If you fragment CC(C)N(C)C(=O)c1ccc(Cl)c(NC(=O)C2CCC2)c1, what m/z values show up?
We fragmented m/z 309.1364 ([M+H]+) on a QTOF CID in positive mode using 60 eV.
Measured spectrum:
(185.0717,0.25)
(172.0400,1.00)
(146.0608,0.15)
(144.0452,0.58)
(128.0266,0.14)
(116.0496,0.14)
(93.0576,0.15)
(91.0179,0.27)
